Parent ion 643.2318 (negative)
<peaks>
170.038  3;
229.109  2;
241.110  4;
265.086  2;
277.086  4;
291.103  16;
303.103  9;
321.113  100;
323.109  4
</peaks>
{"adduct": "[2M-H]-", "formula": "C15H19ClN4O2", "precursor_ion": "C30H37Cl2N8O4-", "smiles": "CN(Cc1cc(O)ccc1Cl)Cc1nnc2n1CCOCC2", "instrument": "Bruker timsTOF Pro 2", "collision_energy": "20/40/60 eV combined", "ccs": "242.2"}
